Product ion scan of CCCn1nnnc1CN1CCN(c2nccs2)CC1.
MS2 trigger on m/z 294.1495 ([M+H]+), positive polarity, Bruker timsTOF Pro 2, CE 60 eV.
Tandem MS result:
intense (>30%): 100.0217,127.0329,153.0483
moderate (5-30%): 80.0498,82.0655,101.0169,111.0014,125.0171
